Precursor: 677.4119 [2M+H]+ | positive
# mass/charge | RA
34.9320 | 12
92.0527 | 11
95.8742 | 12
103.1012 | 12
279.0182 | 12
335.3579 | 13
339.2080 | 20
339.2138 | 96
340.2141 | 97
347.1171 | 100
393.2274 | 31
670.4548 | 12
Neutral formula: C18H30N2O2S. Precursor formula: C36H61N4O4S2+. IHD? 5. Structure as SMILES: Cc1ccc(CC(C)NC(=O)NC2CCOC(C(C)(C)C)C2)s1. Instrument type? Bruker timsTOF Pro 2. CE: 20 eV. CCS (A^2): 256.1.
